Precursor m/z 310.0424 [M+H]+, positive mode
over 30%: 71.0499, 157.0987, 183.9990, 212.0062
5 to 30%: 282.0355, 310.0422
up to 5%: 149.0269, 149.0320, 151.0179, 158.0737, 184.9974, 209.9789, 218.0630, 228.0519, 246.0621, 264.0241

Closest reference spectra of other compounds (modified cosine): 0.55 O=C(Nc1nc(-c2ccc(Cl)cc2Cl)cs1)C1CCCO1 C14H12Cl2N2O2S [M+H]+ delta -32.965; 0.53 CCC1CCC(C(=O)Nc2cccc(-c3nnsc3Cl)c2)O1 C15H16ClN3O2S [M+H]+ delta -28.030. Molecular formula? C13H12ClN3O2S. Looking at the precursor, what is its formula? C13H13ClN3O2S+. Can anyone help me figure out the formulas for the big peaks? 212.0062 C8H7ClN3S+; 71.0499 C4H7O+. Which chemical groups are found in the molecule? amide; benzene ring; aryl chloride. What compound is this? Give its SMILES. O=C(Nc1cccc(-c2nnsc2Cl)c1)C1CCCO1. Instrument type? Bruker timsTOF Pro 2. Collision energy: 20 eV. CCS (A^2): 187.5.
